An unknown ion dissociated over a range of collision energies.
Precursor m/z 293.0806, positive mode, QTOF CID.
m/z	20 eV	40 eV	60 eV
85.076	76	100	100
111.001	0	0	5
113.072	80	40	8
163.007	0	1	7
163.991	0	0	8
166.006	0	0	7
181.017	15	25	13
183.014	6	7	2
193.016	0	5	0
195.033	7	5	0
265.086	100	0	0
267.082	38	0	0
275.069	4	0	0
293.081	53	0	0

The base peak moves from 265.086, C12H14ClN4O+, at the lowest energy to 85.076, C4H9N2+, at the highest.
- Which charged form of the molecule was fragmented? [M+H]+
- Formula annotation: C13H13ClN4O2
- SMILES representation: O=C1CN(Cc2nc3ccc(Cl)cc3c(=O)[nH]2)CCN1
- Name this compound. 6-chloro-2-[(3-oxopiperazin-1-yl)methyl]-3,4-dihydroquinazolin-4-one
